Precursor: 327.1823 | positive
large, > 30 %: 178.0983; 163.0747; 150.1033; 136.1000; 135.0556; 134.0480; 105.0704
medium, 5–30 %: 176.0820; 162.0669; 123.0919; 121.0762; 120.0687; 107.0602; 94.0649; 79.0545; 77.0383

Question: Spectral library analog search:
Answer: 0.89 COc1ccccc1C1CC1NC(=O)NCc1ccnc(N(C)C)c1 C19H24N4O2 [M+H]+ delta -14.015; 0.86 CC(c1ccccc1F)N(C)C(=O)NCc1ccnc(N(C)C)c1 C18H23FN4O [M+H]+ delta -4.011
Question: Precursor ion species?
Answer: [M+H]+
Question: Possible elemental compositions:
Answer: C18H22N4O2 (+2.3 ppm), C12H24F2N4O4 (-4.7 ppm), C15H26N4O2S (-8.0 ppm), C12H27ClN4O4 (+9.0 ppm), C15H23F5N2 (-9.6 ppm); 33 CHNOPSFCl formulas within 10 ppm
Question: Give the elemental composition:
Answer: C18H22N4O2
Question: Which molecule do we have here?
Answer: 1-(3,4-dihydro-2H-1-benzopyran-4-yl)-3-{[2-(dimethylamino)pyridin-4-yl]methyl}urea
Question: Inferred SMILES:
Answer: CN(C)c1cc(CNC(=O)NC2CCOc3ccccc32)ccn1
Question: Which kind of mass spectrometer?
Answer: Bruker timsTOF Pro 2
Question: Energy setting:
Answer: 60 eV
Question: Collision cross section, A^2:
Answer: 183.4
